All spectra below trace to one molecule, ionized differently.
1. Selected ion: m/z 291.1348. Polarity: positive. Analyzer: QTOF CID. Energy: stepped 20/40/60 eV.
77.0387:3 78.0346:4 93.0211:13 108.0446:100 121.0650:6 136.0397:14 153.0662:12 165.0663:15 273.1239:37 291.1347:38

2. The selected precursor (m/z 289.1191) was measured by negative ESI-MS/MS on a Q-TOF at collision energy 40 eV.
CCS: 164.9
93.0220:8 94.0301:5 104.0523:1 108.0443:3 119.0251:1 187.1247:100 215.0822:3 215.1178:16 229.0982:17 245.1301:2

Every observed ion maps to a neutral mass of 290.1275 from 291.1348 as [M+H]+; 290.1264 from 289.1191 as [M-H]-.
FORMULA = C15H18N2O4
FRAGMENTS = from the [M+H]+ precursor, 273.1239 C15H17N2O3+, 165.0663 C8H9N2O2+, 136.0397 C7H6NO2+, 108.0446 C6H6NO+, 93.0211 C5H3NO+
SMILES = COc1ccnc(C(=O)N2CCC3(CC2)CC3C(=O)O)c1
